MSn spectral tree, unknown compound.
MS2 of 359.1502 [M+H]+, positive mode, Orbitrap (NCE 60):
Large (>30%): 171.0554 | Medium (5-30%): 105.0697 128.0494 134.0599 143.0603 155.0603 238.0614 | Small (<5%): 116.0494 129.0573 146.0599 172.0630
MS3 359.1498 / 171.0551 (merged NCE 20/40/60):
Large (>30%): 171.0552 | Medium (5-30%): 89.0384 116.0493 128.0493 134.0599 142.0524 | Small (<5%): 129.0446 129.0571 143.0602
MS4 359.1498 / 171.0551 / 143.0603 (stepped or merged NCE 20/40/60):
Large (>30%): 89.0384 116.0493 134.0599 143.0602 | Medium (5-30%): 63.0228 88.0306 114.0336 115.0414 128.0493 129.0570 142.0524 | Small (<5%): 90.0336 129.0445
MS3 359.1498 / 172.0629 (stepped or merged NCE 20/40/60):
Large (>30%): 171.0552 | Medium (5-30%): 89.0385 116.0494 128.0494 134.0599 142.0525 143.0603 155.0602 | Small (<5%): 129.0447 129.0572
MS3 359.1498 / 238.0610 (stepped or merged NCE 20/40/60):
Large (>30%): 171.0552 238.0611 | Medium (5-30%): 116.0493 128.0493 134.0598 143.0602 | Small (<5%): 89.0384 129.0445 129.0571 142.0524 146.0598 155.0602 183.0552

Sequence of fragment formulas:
C21H19N4O2+, minus C8H11N gives C13H8N3O2+
1. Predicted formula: C21H18N4O2
2. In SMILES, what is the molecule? c1ccnc2ccc(-c3nnc(CC(=O)NCCc4ccccc4)o3)cc12
